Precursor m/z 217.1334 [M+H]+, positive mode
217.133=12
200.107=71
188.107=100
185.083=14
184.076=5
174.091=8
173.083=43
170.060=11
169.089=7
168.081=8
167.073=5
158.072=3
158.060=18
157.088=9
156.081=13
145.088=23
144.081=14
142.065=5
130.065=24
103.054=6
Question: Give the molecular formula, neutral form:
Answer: C13H16N2O
Question: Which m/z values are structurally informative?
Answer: 130.065 = indolylmethyl (quinolinium)
Question: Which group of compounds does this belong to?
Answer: Alkaloids and derivatives > Harmala alkaloids
Question: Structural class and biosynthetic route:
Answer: Alkaloids / Tryptophan alkaloids
Question: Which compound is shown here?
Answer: Tetrahydroharmine
Question: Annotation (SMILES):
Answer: COc1ccc2c3c([nH]c2c1)C(C)NCC3
Question: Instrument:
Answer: Orbitrap ID-X, MSn scans merged into one pseudo-MS2
Question: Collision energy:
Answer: NCE 15/20/40/60 merged
